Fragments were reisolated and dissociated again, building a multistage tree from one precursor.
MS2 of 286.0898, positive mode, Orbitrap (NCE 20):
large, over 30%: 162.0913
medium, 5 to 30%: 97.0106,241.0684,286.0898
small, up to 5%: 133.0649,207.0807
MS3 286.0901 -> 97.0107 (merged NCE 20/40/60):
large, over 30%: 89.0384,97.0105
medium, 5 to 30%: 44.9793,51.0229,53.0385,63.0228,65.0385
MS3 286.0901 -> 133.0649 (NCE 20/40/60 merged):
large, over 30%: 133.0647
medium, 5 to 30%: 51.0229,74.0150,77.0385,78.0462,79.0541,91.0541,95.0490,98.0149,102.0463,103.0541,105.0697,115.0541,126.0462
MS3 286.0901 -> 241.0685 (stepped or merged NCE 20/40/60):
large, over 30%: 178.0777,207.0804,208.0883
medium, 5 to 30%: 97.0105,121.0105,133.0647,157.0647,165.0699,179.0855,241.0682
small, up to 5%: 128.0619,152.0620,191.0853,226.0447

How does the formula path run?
C16H16NO2S+ -(C11H11NO2)-> C5H5S+
C16H16NO2S+ -(C7H7NOS)-> C9H9O+
C16H16NO2S+ -(CH3NO)-> C15H13OS+
Ionized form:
[M+H-H2O]+
Which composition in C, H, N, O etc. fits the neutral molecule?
C16H17NO3S
Connectivity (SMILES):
O=C(Cc1ccsc1)NCC(O)c1ccc2c(c1)CCO2
